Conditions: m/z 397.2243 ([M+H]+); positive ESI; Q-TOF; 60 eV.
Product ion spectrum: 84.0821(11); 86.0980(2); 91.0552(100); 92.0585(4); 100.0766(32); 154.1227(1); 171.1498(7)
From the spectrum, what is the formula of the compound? C22H28N4O3
Molecular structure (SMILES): O=C(Nc1cccn(Cc2ccccc2)c1=O)N1CCC(CN2CCOCC2)C1
